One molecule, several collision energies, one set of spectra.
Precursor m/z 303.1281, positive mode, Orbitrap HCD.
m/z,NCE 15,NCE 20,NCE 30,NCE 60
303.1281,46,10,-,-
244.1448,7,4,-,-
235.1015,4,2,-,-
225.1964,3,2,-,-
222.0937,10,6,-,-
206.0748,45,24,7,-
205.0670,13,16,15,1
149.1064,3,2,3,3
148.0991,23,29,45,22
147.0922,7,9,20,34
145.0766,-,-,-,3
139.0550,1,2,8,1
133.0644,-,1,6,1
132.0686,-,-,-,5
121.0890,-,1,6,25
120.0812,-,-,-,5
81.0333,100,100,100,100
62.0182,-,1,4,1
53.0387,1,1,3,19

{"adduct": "[M+H]+", "fragments": "206.0748 C10H12N3S+, 148.0991 C9H12N2+, 147.0922 C9H11N2+, 121.0890 C8H11N+, 81.0333 C5H5O+, 53.0387 C4H5+", "formula": "C15H18N4OS", "smiles": "CN(C)c1ccc(C=NNC(=S)NCc2ccco2)cc1"}
